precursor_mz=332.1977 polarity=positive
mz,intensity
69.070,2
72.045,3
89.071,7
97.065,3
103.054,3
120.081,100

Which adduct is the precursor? [M+H]+
Formula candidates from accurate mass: C16H30NO4P (-2.5 ppm), C18H25N3O3 (+2.5 ppm), C15H29ClF3NO (+4.4 ppm), C11H22FN9O2 (+7.2 ppm), C16H24F3N3O (+9.9 ppm); 24 CHNOPSFCl formulas within 10 ppm
Formula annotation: C18H25N3O3
Which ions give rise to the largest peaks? 120.081 C8H10N+; 103.054 C8H7+; 89.071 C3H9N2O+; 72.045 C3H6NO+
Any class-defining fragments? 120.081 = phenylalanine immonium
Predicted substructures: amide, benzene ring
Proposed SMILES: NC(=O)CCNC(=O)C(Cc1ccccc1)NC(=O)C1CCCC1
Instrument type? Bruker timsTOF Pro 2
Energy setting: 40 eV
CCS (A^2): 182.0
